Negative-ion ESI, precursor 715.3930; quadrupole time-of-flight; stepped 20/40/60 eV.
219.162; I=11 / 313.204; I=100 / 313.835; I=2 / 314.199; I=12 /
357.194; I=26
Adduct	[2M-H]-
Neutral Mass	358.2005
Formula	C19H26N4O3
Smiles	CC(C)c1n[nH]c(C2CN(C(=O)C3(C(=O)O)CC=CC3)CC2C2CC2)n1
